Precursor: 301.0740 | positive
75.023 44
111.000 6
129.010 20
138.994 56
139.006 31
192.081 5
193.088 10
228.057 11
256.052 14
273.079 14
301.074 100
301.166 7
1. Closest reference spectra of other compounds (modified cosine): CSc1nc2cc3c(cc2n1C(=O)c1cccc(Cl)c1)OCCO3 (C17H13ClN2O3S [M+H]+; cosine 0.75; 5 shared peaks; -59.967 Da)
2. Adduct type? [M+H]+
3. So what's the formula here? C16H13ClN2O2
4. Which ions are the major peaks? 273.079 C15H14ClN2O+, 256.052 C15H11ClNO+, 228.057 C14H11ClN+, 193.088 C14H11N+, 75.023 C6H3+
5. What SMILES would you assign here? N#Cc1c(N2CCCC2)cc(-c2ccc(Cl)cc2)oc1=O
6. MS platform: Orbitrap ID-X, MSn scans merged into one pseudo-MS2
7. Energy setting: stepped or merged NCE 20/40/45/60
